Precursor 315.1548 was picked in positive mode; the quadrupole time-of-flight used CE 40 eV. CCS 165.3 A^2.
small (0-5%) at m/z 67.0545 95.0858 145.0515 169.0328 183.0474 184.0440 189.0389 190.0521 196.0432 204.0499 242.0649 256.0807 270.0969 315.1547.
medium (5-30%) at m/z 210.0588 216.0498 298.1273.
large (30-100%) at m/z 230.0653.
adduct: [M+H]+
neutral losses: H3N (ammonia) to 298.1273
formula: C13H17F3N6
name: 1-{4-methyl-1-[2-(trifluoromethyl)-9H-purin-6-yl]piperidin-3-yl}methanamine
smiles: c12nc[nH]c1nc(C(F)(F)F)nc2N1CCC(C)C(CN)C1
